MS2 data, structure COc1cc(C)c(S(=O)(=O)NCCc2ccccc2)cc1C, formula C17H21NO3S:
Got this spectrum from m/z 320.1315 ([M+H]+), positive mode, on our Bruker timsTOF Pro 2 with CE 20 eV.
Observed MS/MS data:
105.070/17
120.081/5
135.081/76
151.076/19
199.043/100
201.040/7
